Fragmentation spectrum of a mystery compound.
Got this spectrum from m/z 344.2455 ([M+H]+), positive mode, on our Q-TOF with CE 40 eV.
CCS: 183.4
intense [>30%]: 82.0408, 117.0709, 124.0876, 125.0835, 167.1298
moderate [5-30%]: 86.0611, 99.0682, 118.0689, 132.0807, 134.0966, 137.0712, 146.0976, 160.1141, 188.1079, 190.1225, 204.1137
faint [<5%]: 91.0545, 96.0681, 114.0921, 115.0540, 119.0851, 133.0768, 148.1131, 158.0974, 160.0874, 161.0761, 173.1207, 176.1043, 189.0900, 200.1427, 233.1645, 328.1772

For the [M+H]+ case the neutral comes to 344.2455 - 1.0073 = 343.2382 Da.
Mass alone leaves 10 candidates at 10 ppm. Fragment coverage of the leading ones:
C16H30FN5O2 -0.4 ppm, 65%
C17H34N3O2P -1.9 ppm, 64%
C18H34ClN3O -2.4 ppm, 57%
C19H29N5O +3.0 ppm, 96%
C16H33N5OS -6.9 ppm, 67%
Top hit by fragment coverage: C19H29N5O [+3.0 ppm, RDBE 8]
Annotated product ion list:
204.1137 C11H14N3O+, loss of C8H16N2
188.1079 C12H14NO+, loss of C7H16N4
167.1298 C8H15N4+, loss of C11H15NO
146.0976 C10H12N+, loss of C9H18N4O
134.0966 C9H12N+, loss of C10H18N4O
125.0835 C5H9N4+, loss of C14H21NO
124.0876 C6H10N3+, loss of C13H20N2O
117.0709 C9H9+, loss of C10H21N5O
82.0408 C3H4N3+, loss of C16H26N2O
Substructure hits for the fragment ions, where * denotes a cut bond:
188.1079 *CC1OCCN(C)C1c1ccccc1
167.1298 *CN(C)Cc1ncnn1C(C)C
146.0976 *CCN(C)C(*)c1ccccc1
134.0966 *CN(C)C(*)c1ccccc1
These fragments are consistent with methyl({[(2S,3S)-4-methyl-3-phenylmorpholin-2-yl]methyl}){[1-(propan-2-yl)-1H-1,2,4-triazol-5-yl]methyl}amine, C19H29N5O (CC(C)n1ncnc1CN(C)CC1OCCN(C)C1c1ccccc1).
